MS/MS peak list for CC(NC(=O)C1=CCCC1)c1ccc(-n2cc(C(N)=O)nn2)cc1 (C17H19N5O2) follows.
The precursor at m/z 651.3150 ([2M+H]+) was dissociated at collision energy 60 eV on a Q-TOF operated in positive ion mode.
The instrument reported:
mz,intensity
187.087,100
170.061,98
169.077,4
159.092,5
146.061,18
144.081,73
142.066,16
120.081,87
117.070,3
113.044,4
112.076,10
112.040,2
95.050,16
